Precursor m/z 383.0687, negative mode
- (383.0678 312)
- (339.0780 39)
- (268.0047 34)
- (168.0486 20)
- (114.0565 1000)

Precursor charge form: [M-H]-. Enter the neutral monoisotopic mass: 384.0755. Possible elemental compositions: C15H9F5N6O (+0.5 ppm), C17H15F3N2O3S (+1.1 ppm), C12H19ClFN4O5P (-1.5 ppm), C10H22ClFN2O8S (-2.5 ppm), C12H18FN2O9P (+6.7 ppm); 197 CHNOPSFCl formulas within 10 ppm. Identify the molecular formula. C17H15F3N2O3S. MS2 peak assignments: 339.0780 C16H14F3N2OS-, 268.0047 C12H5F3NOS-, 114.0565 C5H8NO2-. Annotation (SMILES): O=C(O)C1CCCN1C(=O)Cc1csc(-c2cccc(C(F)(F)F)c2)n1. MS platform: Bruker timsTOF Pro 2. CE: 20/40/60 eV combined. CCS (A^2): 192.7.
